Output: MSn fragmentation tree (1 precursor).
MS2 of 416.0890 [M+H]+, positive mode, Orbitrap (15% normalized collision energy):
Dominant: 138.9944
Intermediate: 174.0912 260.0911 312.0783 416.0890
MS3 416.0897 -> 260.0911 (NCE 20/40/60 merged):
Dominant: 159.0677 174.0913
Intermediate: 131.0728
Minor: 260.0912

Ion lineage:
C21H19ClNO6+ -(C7H5ClO2)-> C14H14NO4+
FORMULA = C21H18ClNO6
SMILES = COc1ccc2c(c1)c(CC(=O)OCC(=O)O)c(C)n2C(=O)c1ccc(Cl)cc1
NAME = acemetacin
